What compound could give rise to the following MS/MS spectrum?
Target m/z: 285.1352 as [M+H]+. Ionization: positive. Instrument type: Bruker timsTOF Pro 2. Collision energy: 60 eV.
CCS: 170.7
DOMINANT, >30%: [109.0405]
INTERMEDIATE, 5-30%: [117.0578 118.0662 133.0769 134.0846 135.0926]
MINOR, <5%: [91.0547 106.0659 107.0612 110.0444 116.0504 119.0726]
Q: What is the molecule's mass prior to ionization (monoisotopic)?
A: 284.1273
Q: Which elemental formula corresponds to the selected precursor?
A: C15H17N4O2+
Q: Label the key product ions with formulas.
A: 135.0926 C8H11N2+; 134.0846 C8H10N2+; 133.0769 C8H9N2+; 118.0662 C8H8N+; 117.0578 C8H7N+; 109.0405 C5H5N2O+; 106.0659 C7H8N+; 91.0547 C7H7+
Q: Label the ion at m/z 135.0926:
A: C8H11N2+
Q: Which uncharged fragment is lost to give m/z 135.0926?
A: C7H6N2O2
Q: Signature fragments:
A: 91.0547 = benzyl/tropylium
Q: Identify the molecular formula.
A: C15H16N4O2
Q: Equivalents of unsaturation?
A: 10
Q: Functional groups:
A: amide, benzene ring, pyrazole
Q: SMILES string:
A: CC(=O)N1CCc2cc(NC(=O)c3cc(C)n[nH]3)ccc21
